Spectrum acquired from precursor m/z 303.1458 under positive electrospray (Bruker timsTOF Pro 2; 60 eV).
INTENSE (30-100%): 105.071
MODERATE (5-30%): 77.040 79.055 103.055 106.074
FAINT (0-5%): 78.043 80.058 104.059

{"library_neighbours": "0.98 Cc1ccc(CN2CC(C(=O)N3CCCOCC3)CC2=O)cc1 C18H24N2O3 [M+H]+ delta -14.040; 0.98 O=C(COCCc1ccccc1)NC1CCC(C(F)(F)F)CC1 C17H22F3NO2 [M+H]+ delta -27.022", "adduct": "[M+H]+", "candidate_formulas": "C15H18N4O3 (+2.1 ppm), C9H20F2N4O5 (-5.5 ppm), C7H23ClN8OS (-6.2 ppm), C10H18F4N4O2 (+6.4 ppm), C12H22N4O3S (-9.1 ppm); 33 CHNOPSFCl formulas within 10 ppm", "formula": "C15H18N4O3", "fragments": "105.071 C8H9+, 103.055 C8H7+, 79.055 C6H7+, 77.040 C6H5+", "groups": "amide; benzene ring", "smiles": "CC(C(=O)NC(C)(C)c1noc(C(N)=O)n1)c1ccccc1", "name": "3-[2-(2-phenylpropanamido)propan-2-yl]-1,2,4-oxadiazole-5-carboxamide"}
